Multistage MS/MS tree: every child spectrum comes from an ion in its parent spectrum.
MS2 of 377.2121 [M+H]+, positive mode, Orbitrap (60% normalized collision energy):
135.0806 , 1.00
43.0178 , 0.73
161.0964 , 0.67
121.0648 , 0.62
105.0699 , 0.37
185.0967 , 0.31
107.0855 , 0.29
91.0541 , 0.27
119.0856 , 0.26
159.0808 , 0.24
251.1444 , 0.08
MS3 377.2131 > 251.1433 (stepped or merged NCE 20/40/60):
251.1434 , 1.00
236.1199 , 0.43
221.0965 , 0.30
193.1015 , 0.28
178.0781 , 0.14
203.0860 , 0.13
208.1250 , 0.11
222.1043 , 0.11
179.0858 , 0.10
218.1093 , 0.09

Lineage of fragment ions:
C22H30FO4+ -(C4H11FO3)-> C18H19O+
Give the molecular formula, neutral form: C22H29FO4. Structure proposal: O=C1C=CC2(C)C(=C1)C(C)CC1C3CCC(O)(C(C)=O)C3(C)CC(O)C12F. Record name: fluorometholone.
